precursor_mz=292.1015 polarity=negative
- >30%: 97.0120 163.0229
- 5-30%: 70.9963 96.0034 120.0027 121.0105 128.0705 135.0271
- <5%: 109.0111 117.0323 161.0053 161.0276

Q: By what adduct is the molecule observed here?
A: [M-H]-
Q: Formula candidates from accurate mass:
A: C15H19NO3S (+0.7 ppm), C7H18ClF2N5O3 (+7.3 ppm), C12H21Cl2N3O (+8.9 ppm), C11H21ClN3O2P (+9.5 ppm); 27 CHNOPSFCl formulas within 10 ppm
Q: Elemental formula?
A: C15H19NO3S
Q: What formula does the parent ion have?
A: C15H18NO3S-
Q: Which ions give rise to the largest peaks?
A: 163.0229 C9H7OS-; 97.0120 C5H5S-; 96.0034 C5H4S-
Q: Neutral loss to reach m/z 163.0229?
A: C6H11NO2
Q: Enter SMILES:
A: OC(=O)C1CCCCN1C(=O)C1CC1c1sccc1C
Q: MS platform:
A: Bruker timsTOF Pro 2
Q: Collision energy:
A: 60 eV
Q: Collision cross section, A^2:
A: 169.9
